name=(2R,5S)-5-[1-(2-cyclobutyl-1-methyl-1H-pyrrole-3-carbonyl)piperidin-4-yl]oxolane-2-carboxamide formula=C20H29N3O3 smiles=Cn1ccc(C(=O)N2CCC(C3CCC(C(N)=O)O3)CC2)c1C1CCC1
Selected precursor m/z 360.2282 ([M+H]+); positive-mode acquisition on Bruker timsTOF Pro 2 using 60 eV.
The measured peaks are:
[134.060;100 106.066;8 162.092;7 79.055;7 77.039;7 91.055;6 93.071;3 86.060;3]
Collision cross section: 183.5
